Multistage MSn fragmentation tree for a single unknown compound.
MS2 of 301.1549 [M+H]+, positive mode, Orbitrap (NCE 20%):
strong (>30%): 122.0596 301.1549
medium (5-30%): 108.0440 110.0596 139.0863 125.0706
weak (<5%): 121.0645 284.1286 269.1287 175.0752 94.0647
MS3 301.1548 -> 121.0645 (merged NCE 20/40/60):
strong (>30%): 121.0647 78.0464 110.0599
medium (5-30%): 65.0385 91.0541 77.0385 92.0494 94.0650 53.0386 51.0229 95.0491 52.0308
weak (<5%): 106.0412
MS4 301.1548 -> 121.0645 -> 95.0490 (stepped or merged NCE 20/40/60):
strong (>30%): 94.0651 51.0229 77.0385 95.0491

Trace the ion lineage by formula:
C17H21N2O3+ -(C9H12N2O2)-> C8H9O+ -(C2H2)-> C6H7O+
{"formula": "C17H20N2O3", "smiles": "COc1ccc(CCC(=O)NCc2cccnc2OC)cc1", "name": "3-(4-methoxyphenyl)-N-[(2-methoxypyridin-3-yl)methyl]propanamide"}
